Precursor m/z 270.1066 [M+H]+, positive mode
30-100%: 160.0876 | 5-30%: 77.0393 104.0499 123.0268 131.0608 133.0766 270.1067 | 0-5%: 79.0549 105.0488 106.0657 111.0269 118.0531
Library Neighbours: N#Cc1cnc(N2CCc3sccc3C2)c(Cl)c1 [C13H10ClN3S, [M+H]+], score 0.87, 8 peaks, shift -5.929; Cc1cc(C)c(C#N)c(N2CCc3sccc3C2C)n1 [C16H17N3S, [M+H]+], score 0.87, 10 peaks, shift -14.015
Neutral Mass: 269.0987
Formula: C15H15N3S
Smiles: c1(C#N)c(C)cc(C)nc1N1CCc2sccc2C1
Instrument: Bruker timsTOF Pro 2
Collision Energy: stepped 20/40/60 eV
Ccs: 163.3
